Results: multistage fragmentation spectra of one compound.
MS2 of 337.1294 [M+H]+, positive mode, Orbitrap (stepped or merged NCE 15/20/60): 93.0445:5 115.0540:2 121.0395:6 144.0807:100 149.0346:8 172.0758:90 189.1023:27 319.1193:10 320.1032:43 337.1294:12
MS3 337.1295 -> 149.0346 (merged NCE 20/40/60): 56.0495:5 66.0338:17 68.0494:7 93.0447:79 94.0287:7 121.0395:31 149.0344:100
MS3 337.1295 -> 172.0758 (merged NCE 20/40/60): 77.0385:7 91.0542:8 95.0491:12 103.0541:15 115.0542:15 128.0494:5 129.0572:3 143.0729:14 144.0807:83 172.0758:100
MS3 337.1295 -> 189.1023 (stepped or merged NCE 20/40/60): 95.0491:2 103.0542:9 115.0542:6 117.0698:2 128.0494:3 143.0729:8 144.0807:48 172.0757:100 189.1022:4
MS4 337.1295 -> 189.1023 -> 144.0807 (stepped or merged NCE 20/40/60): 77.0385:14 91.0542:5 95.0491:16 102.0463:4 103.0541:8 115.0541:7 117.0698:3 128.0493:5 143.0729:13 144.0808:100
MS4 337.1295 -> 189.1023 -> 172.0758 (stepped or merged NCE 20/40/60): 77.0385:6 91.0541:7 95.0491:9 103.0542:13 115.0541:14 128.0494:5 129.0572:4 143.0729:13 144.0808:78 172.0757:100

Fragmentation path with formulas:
C18H17N4O3+ -(C11H12N2O)-> C7H5N2O2+
C18H17N4O3+ -(C7H7N3O2)-> C11H10NO+
C18H17N4O3+ -(C7H4N2O2)-> C11H13N2O+ -(CH3NO)-> C10H10N+
C18H17N4O3+ -(C7H4N2O2)-> C11H13N2O+ -(H3N)-> C11H10NO+
1. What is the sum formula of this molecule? C18H16N4O3
2. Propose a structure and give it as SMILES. Cn1c(=O)c(CNC(=O)c2cccnc2C(N)=O)cc2ccccc21
